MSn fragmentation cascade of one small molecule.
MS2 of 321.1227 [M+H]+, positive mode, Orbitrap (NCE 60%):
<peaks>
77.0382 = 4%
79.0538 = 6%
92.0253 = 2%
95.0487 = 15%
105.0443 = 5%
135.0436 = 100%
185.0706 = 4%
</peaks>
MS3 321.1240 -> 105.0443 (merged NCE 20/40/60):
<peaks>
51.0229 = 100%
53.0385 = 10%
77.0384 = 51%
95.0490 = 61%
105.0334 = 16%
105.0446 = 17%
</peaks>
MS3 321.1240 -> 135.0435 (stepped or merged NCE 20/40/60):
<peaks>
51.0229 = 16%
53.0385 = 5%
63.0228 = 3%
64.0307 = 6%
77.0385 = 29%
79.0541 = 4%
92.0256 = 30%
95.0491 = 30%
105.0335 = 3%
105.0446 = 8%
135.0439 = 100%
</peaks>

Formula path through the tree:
C19H17N2O3+ -(C11H10N2O)-> C8H7O2+
Question: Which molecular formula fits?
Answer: C19H16N2O3
Question: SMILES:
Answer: COc1ccccc1C(=O)N1CCn2c1cc1ccccc1c2=O
Question: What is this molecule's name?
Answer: 1-(2-methoxybenzoyl)-2,3-dihydroimidazo[1,2-b]isoquinolin-5(1H)-one
